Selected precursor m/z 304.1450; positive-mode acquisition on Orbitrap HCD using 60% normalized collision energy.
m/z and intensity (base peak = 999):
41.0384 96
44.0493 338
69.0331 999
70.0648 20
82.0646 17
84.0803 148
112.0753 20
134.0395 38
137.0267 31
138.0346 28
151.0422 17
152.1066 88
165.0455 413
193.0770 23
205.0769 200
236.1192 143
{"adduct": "[M+H]+", "neutral_mass": "303.1383", "precursor_ion": "C16H19FN3O2+", "fragments": "205.0769 C11H10FN2O+; 165.0455 C8H6FN2O+; 84.0803 C5H10N+; 69.0331 C4H5O+; 44.0493 C2H6N+", "formula": "C16H18FN3O2", "rdbe": "9", "groups": "amide, benzene ring, aryl fluoride", "smiles": "CN(CC1CN(c2nc3ccc(F)cc3o2)C1)C(=O)C1CC1"}
